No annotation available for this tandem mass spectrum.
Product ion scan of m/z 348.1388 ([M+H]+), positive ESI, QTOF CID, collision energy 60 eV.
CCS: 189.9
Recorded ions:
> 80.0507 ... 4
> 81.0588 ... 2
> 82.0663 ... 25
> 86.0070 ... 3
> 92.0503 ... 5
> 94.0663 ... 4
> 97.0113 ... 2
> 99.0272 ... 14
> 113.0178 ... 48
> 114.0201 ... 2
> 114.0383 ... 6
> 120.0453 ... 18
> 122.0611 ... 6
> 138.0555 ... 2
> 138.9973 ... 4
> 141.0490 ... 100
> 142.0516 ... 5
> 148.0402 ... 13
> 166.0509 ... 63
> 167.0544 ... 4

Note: [M+H]+ assumed; M = 348.1388 - 1.0073 = 347.1315 Da.
Exam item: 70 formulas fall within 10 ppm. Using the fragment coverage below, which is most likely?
C14H22FN3O4S +0.1 ppm, 89%
C14H20ClF2N5O -2.7 ppm, 79%
C17H21N3O3S +3.3 ppm, 89%
C16H23ClFNO4 +4.5 ppm, 77%
Result: C17H21N3O3S (+3.3 ppm, RDBE 9). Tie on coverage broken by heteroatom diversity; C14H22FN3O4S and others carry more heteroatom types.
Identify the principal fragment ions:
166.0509 C8H8NO3+, loss of C9H14N2S
148.0402 C8H6NO2+, loss of C9H16N2OS
141.0490 C6H9N2S+, loss of C11H13NO3
138.9973 C5H3N2OS+, loss of C12H19NO2
122.0611 C7H8NO+, loss of C10H14N2O2S
120.0453 C7H6NO+, loss of C10H16N2O2S
113.0178 C4H5N2S+, loss of C13H17NO3
94.0663 C6H8N+, loss of C11H14N2O3S
92.0503 C6H6N+, loss of C11H16N2O3S
Q: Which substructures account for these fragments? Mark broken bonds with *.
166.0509 *OC(=O)c1c(C)[nH]c(C(*)=O)c1C
148.0402 *C(=O)c1[nH]c(C)c(C(*)=O)c1C
141.0490 *Nc1nc(C2CC2)cs1
94.0663 *c1[nH]c(C)c(*)c1C
We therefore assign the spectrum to Cc1[nH]c(C(=O)Nc2nc(C3CC3)cs2)c(C)c1C(=O)OC(C)C, a compound of formula C17H21N3O3S.
